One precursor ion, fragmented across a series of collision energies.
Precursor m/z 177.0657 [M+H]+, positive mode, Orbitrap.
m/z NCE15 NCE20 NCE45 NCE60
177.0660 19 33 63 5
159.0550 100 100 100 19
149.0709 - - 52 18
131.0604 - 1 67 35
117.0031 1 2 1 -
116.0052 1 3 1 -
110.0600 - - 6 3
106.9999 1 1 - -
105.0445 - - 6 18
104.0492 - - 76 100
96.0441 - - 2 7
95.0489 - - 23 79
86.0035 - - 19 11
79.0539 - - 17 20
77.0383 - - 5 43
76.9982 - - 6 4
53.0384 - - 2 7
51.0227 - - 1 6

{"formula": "C9H8N2O2", "smiles": "c1c(C)ccn2cnc(C(=O)O)c12"}
